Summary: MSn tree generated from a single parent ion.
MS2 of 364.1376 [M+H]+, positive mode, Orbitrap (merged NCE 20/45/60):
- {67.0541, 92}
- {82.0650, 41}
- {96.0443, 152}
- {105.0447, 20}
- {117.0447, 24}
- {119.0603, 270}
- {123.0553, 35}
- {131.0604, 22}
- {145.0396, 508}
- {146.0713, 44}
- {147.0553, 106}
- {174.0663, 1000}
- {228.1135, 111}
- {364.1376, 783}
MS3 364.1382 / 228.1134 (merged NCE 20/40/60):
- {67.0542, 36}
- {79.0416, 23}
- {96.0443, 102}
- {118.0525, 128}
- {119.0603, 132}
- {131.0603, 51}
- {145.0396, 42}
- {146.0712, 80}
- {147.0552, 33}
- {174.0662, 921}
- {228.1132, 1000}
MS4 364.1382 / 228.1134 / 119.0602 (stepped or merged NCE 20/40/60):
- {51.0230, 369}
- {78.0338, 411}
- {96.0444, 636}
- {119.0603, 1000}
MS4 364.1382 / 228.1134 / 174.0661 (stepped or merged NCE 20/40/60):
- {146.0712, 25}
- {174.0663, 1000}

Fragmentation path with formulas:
C17H17F3N5O+, minus C4H3F3N2 gives C13H14N3O+, minus C6H7NO gives C7H7N2+
C17H17F3N5O+, minus C4H3F3N2 gives C13H14N3O+, minus C4H6 gives C9H8N3O+
{"formula": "C17H16F3N5O", "smiles": "c1ccn2c(C(=O)N3CCC(n4ccc(C(F)(F)F)n4)CC3)cnc2c1"}
